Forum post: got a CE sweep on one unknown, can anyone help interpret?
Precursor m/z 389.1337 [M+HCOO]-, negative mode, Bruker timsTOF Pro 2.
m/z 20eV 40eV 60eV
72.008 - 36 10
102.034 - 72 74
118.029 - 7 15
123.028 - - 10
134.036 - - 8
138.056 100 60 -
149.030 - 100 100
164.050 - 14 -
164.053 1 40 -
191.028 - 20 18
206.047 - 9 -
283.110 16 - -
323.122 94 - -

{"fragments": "323.122 C16H17F2N2O3-; 138.056 C7H8NO2-; 118.029 C7H4NO-; 102.034 C7H4N-", "formula": "C16H19F3N2O3", "smiles": "COc1ccc(C(NC(=O)NC2C=CC(CO)C2)C(F)(F)F)cc1"}
